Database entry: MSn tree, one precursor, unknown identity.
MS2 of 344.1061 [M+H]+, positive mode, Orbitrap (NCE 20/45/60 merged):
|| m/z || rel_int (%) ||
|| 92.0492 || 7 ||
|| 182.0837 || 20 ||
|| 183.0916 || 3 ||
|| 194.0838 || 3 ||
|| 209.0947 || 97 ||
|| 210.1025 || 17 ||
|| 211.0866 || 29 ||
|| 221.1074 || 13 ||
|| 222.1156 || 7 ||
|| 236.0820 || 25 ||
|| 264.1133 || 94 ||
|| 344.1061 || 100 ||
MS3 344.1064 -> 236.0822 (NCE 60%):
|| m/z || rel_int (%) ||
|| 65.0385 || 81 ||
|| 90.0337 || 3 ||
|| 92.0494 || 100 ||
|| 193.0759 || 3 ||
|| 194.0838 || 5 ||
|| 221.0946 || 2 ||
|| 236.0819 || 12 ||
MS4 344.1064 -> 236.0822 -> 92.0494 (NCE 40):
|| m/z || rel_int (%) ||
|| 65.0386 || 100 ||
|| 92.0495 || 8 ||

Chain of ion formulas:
C17H18N3O3S+ -(C3H8O2S)-> C14H10N3O+ -(C8H4N2O)-> C6H6N+
Q: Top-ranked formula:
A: C17H17N3O3S
Q: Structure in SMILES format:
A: S(C)(=O)(=O)CCC(=O)Nc1ccc(-n2cnc3ccccc32)cc1
